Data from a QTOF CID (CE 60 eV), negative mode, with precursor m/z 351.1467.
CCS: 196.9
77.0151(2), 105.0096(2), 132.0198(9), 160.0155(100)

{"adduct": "[M-H]-", "formula": "C19H20N4O3", "smiles": "Cc1noc2ncc(NC(=O)c3ccc(N4CCC(O)CC4)cc3)cc12"}
